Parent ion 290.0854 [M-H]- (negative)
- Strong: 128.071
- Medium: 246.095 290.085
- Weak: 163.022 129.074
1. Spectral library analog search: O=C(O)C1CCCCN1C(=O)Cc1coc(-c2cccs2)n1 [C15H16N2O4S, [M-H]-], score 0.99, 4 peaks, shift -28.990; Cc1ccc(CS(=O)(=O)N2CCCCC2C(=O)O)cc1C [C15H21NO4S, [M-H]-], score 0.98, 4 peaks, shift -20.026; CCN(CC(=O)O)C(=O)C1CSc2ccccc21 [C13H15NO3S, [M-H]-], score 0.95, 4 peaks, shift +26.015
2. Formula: C15H17NO3S
3. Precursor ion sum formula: C15H16NO3S-
4. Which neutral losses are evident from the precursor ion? CO2 (carbon dioxide) to 246.095
5. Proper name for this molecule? 1-(2,3-dihydro-1-benzothiophene-3-carbonyl)piperidine-2-carboxylic acid
6. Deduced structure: O=C(O)C1CCCCN1C(=O)C1CSc2ccccc21
7. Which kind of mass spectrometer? Bruker timsTOF Pro 2
8. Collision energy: stepped 20/40/60 eV
9. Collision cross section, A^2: 238.2
